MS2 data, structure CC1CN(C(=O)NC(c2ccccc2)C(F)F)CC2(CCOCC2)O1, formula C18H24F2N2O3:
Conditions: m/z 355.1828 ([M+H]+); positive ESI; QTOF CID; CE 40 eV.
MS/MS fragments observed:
67.0546 17
69.0699 12
76.0759 9
77.0387 4
79.0545 17
84.0806 3
91.0545 11
94.0663 4
95.0492 6
96.0807 3
97.0650 100
108.0812 5
110.0970 14
111.0685 17
124.1124 19
126.1282 6
136.1119 6
141.0518 21
154.1234 26
172.1339 65
CCS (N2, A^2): 182.5
